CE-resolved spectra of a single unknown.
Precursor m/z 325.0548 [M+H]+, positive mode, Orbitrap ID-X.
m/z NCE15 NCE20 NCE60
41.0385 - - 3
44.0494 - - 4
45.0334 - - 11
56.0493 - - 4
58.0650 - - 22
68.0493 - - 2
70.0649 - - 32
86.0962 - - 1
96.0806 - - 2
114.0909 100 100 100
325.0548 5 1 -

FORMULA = C14H17BrN2O2
SMILES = OCCN(CCc1nc2cc(Br)ccc2o1)C1CC1
